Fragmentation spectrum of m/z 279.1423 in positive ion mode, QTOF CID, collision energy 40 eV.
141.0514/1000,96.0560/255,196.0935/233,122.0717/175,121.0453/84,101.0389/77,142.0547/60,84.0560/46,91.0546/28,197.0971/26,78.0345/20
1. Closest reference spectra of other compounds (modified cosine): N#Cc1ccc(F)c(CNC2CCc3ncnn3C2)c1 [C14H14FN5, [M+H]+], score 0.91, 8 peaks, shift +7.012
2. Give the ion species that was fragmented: [M+H]+
3. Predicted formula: C14H16F2N4
4. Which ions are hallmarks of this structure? 91.0546 = benzyl/tropylium
5. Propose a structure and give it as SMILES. Fc1ccc(CCNC2CCc3ncnn3C2)cc1F
